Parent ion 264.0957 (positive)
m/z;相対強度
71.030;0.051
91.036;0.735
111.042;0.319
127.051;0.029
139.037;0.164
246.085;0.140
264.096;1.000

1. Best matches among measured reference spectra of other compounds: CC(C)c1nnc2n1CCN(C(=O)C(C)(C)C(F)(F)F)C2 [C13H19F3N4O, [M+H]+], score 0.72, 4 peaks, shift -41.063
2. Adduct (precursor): [M+H]+
3. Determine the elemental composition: C10H12F3N3O2
4. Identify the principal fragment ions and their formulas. 246.085 C10H11F3N3O+, 139.037 C5H6F3O+, 111.042 C4H6F3+, 91.036 C4H5F2+, 71.030 C4H4F+
5. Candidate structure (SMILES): c1(=O)c(NC(=O)C(C)(C)C(F)(F)F)nccn1C
6. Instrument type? Bruker timsTOF Pro 2
7. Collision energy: stepped 20/40/60 eV
8. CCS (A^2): 151.2
